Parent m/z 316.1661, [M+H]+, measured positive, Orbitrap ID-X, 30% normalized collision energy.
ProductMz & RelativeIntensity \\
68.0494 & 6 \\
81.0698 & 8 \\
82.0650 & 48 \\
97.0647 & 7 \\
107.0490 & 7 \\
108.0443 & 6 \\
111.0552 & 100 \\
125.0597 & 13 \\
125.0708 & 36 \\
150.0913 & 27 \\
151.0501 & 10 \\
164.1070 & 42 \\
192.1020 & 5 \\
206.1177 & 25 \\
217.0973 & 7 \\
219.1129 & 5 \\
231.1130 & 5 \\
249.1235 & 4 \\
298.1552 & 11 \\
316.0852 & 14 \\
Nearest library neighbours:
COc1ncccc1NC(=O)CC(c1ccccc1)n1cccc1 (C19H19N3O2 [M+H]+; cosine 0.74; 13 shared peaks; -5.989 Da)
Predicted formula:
C17H21N3O3
What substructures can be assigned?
amide, methoxy, pyridine
Give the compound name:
EiM08-38832
Putative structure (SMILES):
COc1ncccc1NC(=O)CC1(n2cccc2)CCOCC1
